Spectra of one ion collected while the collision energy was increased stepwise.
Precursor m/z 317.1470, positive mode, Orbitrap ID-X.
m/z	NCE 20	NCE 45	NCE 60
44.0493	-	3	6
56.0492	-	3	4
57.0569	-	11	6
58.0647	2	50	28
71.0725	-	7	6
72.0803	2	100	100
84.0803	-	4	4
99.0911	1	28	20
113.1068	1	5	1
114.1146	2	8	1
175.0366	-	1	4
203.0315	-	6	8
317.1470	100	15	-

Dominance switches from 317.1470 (C15H20F3N2O2+) to 72.0803 (C4H10N+) across the collision energy range.
Q: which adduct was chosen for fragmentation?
[M+H]+
Assign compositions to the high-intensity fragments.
99.0911 C5H11N2+; 72.0803 C4H10N+; 58.0647 C3H8N+; 57.0569 C3H7N+
Give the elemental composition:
C15H19F3N2O2
In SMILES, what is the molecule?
CCN1CCN(Cc2ccc(C(=O)O)cc2C(F)(F)F)CC1
